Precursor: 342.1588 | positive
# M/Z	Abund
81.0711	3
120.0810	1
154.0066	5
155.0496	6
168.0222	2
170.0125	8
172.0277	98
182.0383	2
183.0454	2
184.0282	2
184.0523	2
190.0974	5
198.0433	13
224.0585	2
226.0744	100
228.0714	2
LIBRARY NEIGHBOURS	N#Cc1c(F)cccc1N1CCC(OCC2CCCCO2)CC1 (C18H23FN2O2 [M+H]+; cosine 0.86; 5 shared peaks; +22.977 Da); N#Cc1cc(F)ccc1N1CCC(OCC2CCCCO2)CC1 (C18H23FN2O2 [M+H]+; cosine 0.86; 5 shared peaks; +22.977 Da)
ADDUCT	[M+H]+
NEUTRAL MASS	341.1506
FORMULA	C16H24ClN3O3
PRECURSOR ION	C16H25ClN3O3+
FRAGMENTS	226.0744 C10H13ClN3O+; 198.0433 C8H9ClN3O+; 190.0974 C10H12N3O+; 172.0277 C6H7ClN3O+; 170.0125 C6H5ClN3O+; 81.0711 C6H9+
SMILES	Cn1ncc(N2CCC(OCC3CCCCO3)CC2)c(Cl)c1=O
INSTRUMENT	Bruker timsTOF Pro 2
COLLISION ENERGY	40 eV
CCS	178.1
